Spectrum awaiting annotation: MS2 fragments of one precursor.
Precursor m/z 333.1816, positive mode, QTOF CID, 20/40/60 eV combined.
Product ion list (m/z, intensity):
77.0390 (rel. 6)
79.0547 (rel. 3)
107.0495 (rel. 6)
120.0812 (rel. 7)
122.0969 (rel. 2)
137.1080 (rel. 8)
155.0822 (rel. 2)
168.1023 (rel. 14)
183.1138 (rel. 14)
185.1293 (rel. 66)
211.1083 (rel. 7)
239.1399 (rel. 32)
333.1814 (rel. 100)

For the [M+H]+ case the neutral comes to 333.1816 - 1.0073 = 332.1743 Da.
Within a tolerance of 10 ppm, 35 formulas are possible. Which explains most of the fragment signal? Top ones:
C11H24N8O2S +0.1 ppm, 100%
C15H25FN2O5 -1.3 ppm, 100%
C18H24N2O4 +2.2 ppm, 100%
C13H25ClN6O2 +4.7 ppm, 100%
Fragment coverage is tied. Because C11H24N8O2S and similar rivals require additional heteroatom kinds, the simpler C18H24N2O4 is chosen (+2.2 ppm; RDBE 8).
Assign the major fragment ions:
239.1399 C12H19N2O3+, loss of C6H6O
211.1083 C10H15N2O3+, loss of C8H10O
185.1293 C9H17N2O2+, loss of C9H8O2
183.1138 C9H15N2O2+, loss of C9H10O2
168.1023 C9H14NO2+, loss of C9H11NO2
137.1080 C8H13N2+, loss of C10H12O4
120.0812 C8H10N+, loss of C10H15NO4
Annotation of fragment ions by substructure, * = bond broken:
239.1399 *CCC(=O)N1CCC2(CC1)CC(O)CNC2=O
211.1083 *C(=O)N1CCC2(CC1)CC(O)CNC2=O
185.1293 *N1CCC2(CC1)CC(O)CNC2=O
183.1138 *N1CCC2(CC1)CC(O)CNC2=O
Annotation: O=C(CCOc1ccccc1)N1CCC2(CC1)CC(O)CNC2=O, C18H24N2O4
